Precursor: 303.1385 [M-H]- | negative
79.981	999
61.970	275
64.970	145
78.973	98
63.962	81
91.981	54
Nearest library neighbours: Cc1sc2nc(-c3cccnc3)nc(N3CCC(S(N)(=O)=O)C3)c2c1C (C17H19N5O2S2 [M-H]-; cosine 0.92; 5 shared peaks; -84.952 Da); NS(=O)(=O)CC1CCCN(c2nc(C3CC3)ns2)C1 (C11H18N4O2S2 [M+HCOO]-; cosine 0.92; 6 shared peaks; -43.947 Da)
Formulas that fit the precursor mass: C13H24N2O4S (+0.3 ppm), C11H18F2N6O2 (-0.5 ppm), C16H21ClN4 (+1.0 ppm), C8H19F3N6O3 (-4.3 ppm); 14 CHNOPSFCl formulas within 5 ppm
Composition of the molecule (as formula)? C13H24N2O4S
Structural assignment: COCC1(C(=O)N2CC(C)C(CS(N)(=O)=O)C2)CCC1
MS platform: Orbitrap ID-X
Which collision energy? 45% (normalized)
